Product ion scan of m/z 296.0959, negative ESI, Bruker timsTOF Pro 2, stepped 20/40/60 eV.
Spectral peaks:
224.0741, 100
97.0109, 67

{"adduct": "[M-H]-", "candidate_formulas": "C17H16ClN3 (-0.3 ppm), C14H19NO4S (-1.0 ppm), C9H14F3N5O3 (-5.7 ppm), C12H16FN5OS (-9.4 ppm); 33 CHNOPSFCl formulas within 10 ppm", "formula": "C14H19NO4S", "fragments": "224.0741 C11H14NO2S-, 97.0109 C5H5S-", "smiles": "Cc1ccc(C(=O)N(CCC(=O)O)CC2CCCO2)s1"}
